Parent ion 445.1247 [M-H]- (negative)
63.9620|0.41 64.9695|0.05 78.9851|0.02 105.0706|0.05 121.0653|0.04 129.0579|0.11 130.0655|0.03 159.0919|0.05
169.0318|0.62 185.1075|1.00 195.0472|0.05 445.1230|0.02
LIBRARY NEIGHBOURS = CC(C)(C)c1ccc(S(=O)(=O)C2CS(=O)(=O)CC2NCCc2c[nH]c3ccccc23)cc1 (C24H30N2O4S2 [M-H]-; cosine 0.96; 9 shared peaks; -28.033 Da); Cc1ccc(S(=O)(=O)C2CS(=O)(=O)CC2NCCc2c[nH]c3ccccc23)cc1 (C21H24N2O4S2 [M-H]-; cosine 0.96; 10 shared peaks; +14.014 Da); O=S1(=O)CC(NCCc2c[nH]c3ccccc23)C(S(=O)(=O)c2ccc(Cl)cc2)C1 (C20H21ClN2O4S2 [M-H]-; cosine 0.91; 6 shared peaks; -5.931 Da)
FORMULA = C22H26N2O4S2
PRECURSOR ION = C22H25N2O4S2-
FRAGMENTS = 185.1075 C12H13N2-, 169.0318 C8H9O2S-, 63.9620 O2S-
SMILES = CCc1ccc(S(=O)(=O)C2CS(=O)(=O)CC2NCCc2c[nH]c3ccccc23)cc1
INSTRUMENT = Orbitrap ID-X, MSn scans merged into one pseudo-MS2
COLLISION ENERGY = merged NCE 20/30/40/60
